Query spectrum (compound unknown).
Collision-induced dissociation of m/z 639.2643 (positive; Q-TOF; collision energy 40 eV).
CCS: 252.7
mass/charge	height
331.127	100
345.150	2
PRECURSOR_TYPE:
[2M+Na]+
Which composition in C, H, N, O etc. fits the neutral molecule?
C15H20N2O5
Best-matching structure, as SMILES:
CC(C)Oc1ccc(C(=O)N2CCCC(O)(C(=O)O)C2)cn1
